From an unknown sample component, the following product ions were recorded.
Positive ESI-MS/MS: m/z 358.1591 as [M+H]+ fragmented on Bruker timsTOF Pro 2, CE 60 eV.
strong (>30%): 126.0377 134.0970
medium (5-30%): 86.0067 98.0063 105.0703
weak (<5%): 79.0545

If [M+H]+ is correct, the neutral compound is 358.1591 - 1.0073 = 357.1518 Da.
Elemental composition C19H23N3O2S (+2.0 ppm, RDBE 10), picked from 67 formulas within 10 ppm.
Peak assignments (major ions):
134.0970 C9H12N+, loss of C10H12N2O2S
126.0377 C6H8NS+, loss of C13H16N2O2
105.0703 C8H9+, loss of C11H15N3O2S
86.0067 C3H4NS+, loss of C16H20N2O2
Correct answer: Cc1cccc(N2CC(C(=O)NC(C)(C)c3nccs3)CC2=O)c1C with formula C19H23N3O2S
